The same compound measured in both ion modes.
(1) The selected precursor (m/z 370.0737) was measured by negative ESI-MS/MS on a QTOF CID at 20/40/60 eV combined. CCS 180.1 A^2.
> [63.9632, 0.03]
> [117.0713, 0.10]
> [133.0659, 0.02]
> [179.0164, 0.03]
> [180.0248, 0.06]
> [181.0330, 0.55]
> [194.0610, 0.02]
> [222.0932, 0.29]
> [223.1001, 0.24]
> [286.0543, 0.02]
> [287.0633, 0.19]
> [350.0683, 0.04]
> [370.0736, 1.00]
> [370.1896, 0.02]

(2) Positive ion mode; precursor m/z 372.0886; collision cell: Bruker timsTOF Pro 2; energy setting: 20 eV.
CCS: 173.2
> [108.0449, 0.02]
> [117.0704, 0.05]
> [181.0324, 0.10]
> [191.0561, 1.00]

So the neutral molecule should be 371.0810 from 370.0737 as [M-H]-, 371.0813 from 372.0886 as [M+H]+.
Q: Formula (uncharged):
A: C17H16F3NO3S
Q: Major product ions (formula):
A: from the [M+H]+ precursor, 117.0704 C9H9+
Q: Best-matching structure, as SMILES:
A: c1cccc(OCC(F)(F)F)c1NS(=O)(=O)c1ccc2c(c1)CCC2
